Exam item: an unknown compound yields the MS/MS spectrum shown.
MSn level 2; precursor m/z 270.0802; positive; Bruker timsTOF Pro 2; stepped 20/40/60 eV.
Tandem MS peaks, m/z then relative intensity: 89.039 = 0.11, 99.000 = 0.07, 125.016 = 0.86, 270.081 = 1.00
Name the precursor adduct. [M+H]+
Empirical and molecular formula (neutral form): C15H12ClN3
Translate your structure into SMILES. Clc1ccccc1CNc1ncnc2ccccc12
Compound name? N-[(2-chlorophenyl)methyl]quinazolin-4-amine
